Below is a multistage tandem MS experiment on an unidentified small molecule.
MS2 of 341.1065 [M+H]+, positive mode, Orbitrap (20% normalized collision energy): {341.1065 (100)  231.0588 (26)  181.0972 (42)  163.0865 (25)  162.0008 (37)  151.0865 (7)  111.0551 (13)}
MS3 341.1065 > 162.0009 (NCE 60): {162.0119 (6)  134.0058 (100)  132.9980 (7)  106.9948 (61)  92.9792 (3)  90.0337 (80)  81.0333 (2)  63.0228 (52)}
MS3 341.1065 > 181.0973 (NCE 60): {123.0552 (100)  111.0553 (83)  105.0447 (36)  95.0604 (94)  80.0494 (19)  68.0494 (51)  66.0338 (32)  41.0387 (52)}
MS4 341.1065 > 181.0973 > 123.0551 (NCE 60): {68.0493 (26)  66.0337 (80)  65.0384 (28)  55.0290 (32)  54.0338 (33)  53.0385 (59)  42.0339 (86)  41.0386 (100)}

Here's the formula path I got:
C17H17N4O2S+ -(C9H13N3O)-> C8H4NOS+
Formula	C17H16N4O2S
Name	2-{[1-(1,3-benzothiazole-6-carbonyl)azetidin-3-yl]methyl}-6-methyl-2,3-dihydropyridazin-3-one
Smiles	Cc1ccc(=O)n(CC2CN(C(=O)c3ccc4ncsc4c3)C2)n1
